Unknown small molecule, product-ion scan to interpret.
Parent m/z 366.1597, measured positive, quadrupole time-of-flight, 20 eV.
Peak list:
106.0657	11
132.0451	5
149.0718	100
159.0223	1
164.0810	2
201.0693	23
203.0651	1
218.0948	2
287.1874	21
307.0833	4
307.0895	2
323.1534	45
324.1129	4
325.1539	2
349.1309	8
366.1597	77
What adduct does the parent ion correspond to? [M+H]+. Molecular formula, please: C16H23N5O3S. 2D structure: Cc1nn(C(C)C)c(C)c1S(=O)(=O)NCc1cccc(NC(N)=O)c1.
